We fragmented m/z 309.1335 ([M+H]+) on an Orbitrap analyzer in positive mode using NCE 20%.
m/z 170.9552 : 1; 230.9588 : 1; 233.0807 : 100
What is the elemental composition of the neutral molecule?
C16H20O6
Please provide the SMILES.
COCCOCCc1c(C)c2cc(OC)c(O)cc2oc1=O
